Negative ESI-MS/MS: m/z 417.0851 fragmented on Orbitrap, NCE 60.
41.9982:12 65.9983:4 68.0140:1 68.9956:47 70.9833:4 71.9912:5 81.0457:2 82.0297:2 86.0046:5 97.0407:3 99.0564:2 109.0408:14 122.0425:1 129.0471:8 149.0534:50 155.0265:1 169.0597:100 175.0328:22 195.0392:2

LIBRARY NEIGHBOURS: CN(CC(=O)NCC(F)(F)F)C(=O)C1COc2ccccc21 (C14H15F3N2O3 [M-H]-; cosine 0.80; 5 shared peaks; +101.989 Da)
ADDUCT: [M+HCOO]-
FORMULA: C15H15F3N4O2S
PRECURSOR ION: C16H16F3N4O4S-
FRAGMENTS: 175.0328 C6H5F2N2O2-; 169.0597 C5H8F3N2O-; 149.0534 C5H7F2N2O-; 109.0408 C5H5N2O-; 68.9956 CF3-
DIAGNOSTIC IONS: 41.9982 = cyanate
GROUPS: amide; urea; benzene ring; trifluoromethyl
SMILES: CC(NC(=O)Nc1csnc1-c1ccccc1)C(=O)NCC(F)(F)F
